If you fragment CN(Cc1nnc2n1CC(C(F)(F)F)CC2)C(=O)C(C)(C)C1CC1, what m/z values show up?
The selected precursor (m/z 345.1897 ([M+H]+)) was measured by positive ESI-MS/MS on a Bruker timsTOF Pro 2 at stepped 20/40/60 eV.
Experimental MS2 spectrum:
# +++ (> 30 %)
192.0751 [C7H9F3N3+], 235.1173 [C9H14F3N4+], 345.1902 [C16H24F3N4O+]
# ++ (5–30 %)
83.0857 [C6H11+], 317.1947 [C15H24F3N4+]
# + (≤ 5 %)
152.0624, 172.0685 [C7H8F2N3+], 204.0756 [C8H9F3N3+]
